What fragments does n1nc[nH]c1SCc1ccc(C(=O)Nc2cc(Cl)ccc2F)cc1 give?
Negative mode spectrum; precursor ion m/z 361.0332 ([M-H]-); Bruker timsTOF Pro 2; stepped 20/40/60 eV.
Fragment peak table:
M/Z;Relative;label
361.033;1000;C16H11ClFN4OS-
341.027;297;C16H10ClN4OS-
98.990;866;
70.983;71;
